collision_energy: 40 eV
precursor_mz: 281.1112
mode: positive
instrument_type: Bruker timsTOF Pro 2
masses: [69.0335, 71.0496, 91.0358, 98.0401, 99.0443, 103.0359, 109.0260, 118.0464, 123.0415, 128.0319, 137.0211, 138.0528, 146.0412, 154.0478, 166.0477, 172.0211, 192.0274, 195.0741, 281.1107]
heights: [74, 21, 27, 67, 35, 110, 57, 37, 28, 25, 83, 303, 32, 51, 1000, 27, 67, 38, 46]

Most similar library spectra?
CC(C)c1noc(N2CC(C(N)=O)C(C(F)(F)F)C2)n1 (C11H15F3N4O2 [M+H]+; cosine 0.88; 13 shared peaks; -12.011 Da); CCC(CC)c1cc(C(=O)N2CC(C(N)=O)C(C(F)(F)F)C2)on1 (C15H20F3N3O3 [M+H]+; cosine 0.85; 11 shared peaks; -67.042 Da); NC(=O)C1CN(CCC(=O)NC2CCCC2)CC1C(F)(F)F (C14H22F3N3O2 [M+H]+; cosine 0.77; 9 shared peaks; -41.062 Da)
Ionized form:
[M+H]+
Formula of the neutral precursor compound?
C11H15F3N2O3
Main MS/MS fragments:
166.0477 C6H7F3NO+; 138.0528 C5H7F3N+; 103.0359 C5H5F2+
Propose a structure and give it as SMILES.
C1OCC1(C)C(=O)N1CC(C(N)=O)C(C(F)(F)F)C1
Identify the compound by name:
(3S,4S)-1-(3-methyloxetane-3-carbonyl)-4-(trifluoromethyl)pyrrolidine-3-carboxamide
